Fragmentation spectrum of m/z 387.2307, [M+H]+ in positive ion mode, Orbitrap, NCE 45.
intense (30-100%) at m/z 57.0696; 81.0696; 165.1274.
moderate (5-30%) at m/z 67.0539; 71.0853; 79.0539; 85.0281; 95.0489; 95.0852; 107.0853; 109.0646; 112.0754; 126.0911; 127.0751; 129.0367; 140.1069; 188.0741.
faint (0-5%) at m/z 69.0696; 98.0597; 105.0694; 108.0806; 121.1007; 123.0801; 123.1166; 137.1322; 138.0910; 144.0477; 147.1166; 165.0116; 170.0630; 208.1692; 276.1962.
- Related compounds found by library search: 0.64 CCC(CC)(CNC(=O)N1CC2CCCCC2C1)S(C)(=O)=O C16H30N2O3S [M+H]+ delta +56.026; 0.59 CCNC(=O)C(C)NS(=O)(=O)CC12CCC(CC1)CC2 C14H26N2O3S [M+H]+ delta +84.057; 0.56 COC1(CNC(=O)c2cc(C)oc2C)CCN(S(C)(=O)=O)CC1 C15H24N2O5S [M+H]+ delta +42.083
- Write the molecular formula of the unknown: C19H34N2O4S
- Structure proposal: CC(C)(C)CCC1(O)CC(C(=O)N2CCOC3(CCS(=N)(=O)CC3)C2)C1
